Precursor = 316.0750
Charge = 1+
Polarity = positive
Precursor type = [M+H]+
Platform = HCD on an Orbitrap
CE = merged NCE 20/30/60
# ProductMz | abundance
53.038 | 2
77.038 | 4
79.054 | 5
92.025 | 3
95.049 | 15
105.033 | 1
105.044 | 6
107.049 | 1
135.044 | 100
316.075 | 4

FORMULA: C15H13N3O3S
SMILES: COc1ccccc1C(=O)Nc1nnc(Cc2cccs2)o1
